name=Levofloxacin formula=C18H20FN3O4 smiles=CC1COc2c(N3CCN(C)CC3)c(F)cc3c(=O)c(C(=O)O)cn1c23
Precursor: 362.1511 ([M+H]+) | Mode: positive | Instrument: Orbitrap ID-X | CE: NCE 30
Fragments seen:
LARGE [above 30% of base peak]: [261.104 318.161]
MEDIUM [5-30%]: [58.065 362.151]
SMALL [below 5%]: [70.065 84.081 316.146]
